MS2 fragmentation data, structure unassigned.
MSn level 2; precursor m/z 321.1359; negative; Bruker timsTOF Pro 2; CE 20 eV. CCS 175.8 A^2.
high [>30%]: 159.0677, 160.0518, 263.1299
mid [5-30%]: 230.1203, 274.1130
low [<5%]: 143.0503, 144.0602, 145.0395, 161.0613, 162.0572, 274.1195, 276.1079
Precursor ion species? [M-H]-. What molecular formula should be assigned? C18H18N4O2. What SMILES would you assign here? Cc1ccccc1CNC(=O)COc1cccc(-n2cncn2)c1. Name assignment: N-[(2-methylphenyl)methyl]-2-[3-(1H-1,2,4-triazol-1-yl)phenoxy]acetamide.
